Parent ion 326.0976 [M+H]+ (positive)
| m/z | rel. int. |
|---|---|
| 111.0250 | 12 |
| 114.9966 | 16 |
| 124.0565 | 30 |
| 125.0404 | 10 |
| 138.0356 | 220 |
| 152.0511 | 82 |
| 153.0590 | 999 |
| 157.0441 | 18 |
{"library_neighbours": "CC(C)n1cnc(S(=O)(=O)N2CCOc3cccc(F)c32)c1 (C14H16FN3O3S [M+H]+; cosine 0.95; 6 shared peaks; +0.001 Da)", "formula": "C14H16FN3O3S", "fragments": "152.0511 C8H7FNO+; 138.0356 C7H5FNO+; 124.0565 C7H7FN+", "smiles": "CC(C)n1cnc(S(=O)(=O)N2CCOc3cc(F)ccc32)c1", "instrument": "Bruker timsTOF Pro 2", "collision_energy": "40 eV", "ccs": "168.8"}
